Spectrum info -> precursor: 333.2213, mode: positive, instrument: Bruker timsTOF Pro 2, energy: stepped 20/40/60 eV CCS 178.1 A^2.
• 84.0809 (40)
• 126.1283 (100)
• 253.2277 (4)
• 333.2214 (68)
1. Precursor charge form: [M+H]+
2. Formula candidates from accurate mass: C16H30ClFN4 (-0.8 ppm), C14H26F2N6O (+1.2 ppm), C16H32N2O3S (+2.0 ppm), C18H30F2O3 (-6.9 ppm); 15 CHNOPSFCl formulas within 10 ppm
3. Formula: C16H32N2O3S
4. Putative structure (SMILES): CCC(CC)(CNC(=O)C1CCCCN1C(C)C)S(C)(=O)=O
